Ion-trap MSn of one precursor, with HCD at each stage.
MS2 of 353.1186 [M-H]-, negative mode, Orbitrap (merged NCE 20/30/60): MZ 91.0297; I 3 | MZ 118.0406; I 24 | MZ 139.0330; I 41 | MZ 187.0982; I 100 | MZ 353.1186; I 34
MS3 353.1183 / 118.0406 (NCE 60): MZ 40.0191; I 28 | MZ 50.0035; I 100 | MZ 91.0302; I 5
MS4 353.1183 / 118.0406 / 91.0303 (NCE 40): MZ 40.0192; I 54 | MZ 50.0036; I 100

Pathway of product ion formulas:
C17H17N6OS-, minus C11H13N3OS gives C6H4N3-, minus CHN gives C5H3N2-
{"formula": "C17H18N6OS", "smiles": "N#Cc1ccc(N2CCN(C(=O)Nc3nc(C4CC4)cs3)CC2)nc1"}
